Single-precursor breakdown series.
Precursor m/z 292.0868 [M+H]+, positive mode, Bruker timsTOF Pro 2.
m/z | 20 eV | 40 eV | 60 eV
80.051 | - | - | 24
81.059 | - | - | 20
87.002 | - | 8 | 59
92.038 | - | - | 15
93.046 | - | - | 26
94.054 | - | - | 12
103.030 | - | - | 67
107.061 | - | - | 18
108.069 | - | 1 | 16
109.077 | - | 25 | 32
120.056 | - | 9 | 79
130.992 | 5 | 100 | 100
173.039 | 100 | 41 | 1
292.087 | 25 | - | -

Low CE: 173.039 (C6H9N2O2S+) most intense. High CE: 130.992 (C3H3N2O2S+) most intense.
{"formula": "C12H13N5O2S", "smiles": "C(C)(C)n1cnc(S(=O)(=O)Nc2cc(C#N)ccn2)c1"}
